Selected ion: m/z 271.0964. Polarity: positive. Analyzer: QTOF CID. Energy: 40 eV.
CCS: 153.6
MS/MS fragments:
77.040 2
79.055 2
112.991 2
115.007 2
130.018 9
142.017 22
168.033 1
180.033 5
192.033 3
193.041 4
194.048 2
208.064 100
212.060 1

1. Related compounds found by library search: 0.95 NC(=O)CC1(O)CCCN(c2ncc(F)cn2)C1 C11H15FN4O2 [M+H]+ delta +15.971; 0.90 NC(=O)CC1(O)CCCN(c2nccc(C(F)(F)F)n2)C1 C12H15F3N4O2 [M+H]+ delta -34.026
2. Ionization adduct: [M+H]+
3. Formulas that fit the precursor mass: C11H15ClN4O2 (+2.9 ppm), C11H17F3O2S (-3.7 ppm), C10H20Cl2N2O2 (-3.9 ppm), C17H15FS (+4.7 ppm), C14H11FN4O (-9.5 ppm); 32 CHNOPSFCl formulas within 10 ppm
4. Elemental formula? C11H15ClN4O2
5. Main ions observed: 208.064 C10H11ClN3+, 180.033 C8H7ClN3+, 142.017 C5H5ClN3+, 130.018 C4H5ClN3+
6. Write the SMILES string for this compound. NC(=O)CC1(O)CCCN(c2ncc(Cl)cn2)C1
7. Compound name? 2-[1-(5-chloropyrimidin-2-yl)-3-hydroxypiperidin-3-yl]acetamide
